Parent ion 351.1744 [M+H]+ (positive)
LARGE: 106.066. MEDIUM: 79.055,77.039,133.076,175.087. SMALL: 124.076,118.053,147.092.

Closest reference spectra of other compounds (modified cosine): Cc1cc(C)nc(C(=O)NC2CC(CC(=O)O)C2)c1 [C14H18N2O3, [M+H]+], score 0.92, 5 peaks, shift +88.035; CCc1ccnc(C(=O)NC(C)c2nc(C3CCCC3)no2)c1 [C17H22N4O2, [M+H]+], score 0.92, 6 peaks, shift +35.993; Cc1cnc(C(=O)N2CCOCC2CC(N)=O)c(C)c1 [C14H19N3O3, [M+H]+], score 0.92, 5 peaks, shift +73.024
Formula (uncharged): C18H26N2O3S
Main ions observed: 175.087 C10H11N2O+, 147.092 C9H11N2+, 133.076 C8H9N2+, 124.076 C7H10NO+, 118.053 C7H6N2+, 106.066 C7H8N+, 79.055 C6H7+, 77.039 C6H5+
Structure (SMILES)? CCc1ccnc(C(=O)N(C2CCCCC2)C2CCS(=O)(=O)C2)c1
MS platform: Bruker timsTOF Pro 2
Energy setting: 60 eV
Collision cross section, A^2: 181.5
